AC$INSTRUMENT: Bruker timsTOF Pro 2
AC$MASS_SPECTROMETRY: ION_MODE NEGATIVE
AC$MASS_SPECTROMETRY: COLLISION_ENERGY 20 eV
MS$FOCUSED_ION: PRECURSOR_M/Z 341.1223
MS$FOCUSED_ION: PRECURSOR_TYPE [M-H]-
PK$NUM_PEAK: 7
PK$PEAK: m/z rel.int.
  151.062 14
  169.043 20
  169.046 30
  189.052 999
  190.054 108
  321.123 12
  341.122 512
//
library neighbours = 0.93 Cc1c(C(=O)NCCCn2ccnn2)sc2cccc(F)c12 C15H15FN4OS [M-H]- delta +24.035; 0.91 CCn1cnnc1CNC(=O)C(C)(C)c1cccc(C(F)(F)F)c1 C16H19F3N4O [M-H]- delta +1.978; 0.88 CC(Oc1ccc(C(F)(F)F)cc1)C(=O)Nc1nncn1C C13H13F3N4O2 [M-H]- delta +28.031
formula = C18H16F2N4O
groups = amide; benzene ring; aryl fluoride
name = N-[(4,5-dimethyl-4H-1,2,4-triazol-3-yl)methyl]-3,4'-difluoro-[1,1'-biphenyl]-4-carboxamide
smiles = Cc1nnc(CNC(=O)c2ccc(-c3ccc(F)cc3)cc2F)n1C
